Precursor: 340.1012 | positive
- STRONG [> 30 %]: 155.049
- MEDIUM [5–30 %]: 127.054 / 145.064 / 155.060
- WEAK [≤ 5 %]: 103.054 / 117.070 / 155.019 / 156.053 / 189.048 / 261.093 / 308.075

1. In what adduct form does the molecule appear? [M+H]+
2. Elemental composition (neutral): C19H17NO3S
3. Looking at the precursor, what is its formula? C19H18NO3S+
4. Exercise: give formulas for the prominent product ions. 155.049 C11H7O+; 127.054 C10H7+
5. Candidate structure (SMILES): CCc1cc(C(=O)OC)c(NC(=O)c2cccc3ccccc23)s1
6. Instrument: Orbitrap ID-X
7. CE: NCE 15/20/60 merged
